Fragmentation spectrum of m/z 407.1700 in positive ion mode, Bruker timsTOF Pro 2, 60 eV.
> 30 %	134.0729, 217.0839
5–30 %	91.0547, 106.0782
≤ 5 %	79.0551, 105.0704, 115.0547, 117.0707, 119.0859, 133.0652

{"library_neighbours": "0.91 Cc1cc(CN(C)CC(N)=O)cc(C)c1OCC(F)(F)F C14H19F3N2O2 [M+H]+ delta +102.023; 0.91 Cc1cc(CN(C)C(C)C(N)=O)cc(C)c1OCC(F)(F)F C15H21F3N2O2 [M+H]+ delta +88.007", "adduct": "[M+H]+", "neutral_mass": "406.1617", "candidate_formulas": "C12H28F2N6O3S2 (-1.3 ppm), C20H21F3N4O2 (+2.6 ppm), C18H18N10O2 (+3.2 ppm); 147 CHNOPSFCl formulas within 10 ppm", "formula": "C20H21F3N4O2", "fragments": "217.0839 C11H12F3O+, 105.0704 C8H9+, 91.0547 C7H7+", "rdbe": "11", "smiles": "Cc1cc(CN(C)Cc2nc(-c3ccccn3)no2)cc(C)c1OCC(F)(F)F"}
